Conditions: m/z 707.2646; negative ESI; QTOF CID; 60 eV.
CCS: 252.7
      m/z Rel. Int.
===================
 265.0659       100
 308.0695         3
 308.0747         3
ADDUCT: [2M-H]-
FORMULA: C15H22N4O4S
